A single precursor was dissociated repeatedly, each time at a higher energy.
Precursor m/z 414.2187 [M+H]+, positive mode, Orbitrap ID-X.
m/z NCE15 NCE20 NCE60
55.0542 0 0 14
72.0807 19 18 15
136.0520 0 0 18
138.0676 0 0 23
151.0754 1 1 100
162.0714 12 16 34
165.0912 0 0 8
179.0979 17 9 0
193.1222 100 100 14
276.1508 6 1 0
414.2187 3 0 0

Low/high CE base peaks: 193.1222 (C12H17O2+) / 151.0754 (C9H11O2+).
FRAGMENTS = 193.1222 C12H17O2+; 179.0979 C10H12FN2+; 162.0714 C10H9FN+; 151.0754 C9H11O2+; 72.0807 C4H10N+; 55.0542 C4H7+
FORMULA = C23H28FN3O3
NAME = 1-[1-(3,4-dimethoxyphenyl)-2-methylpropyl]-3-[2-(5-fluoro-1H-indol-3-yl)ethyl]urea
SMILES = COc1ccc(C(NC(=O)NCCc2c[nH]c3ccc(F)cc23)C(C)C)cc1OC
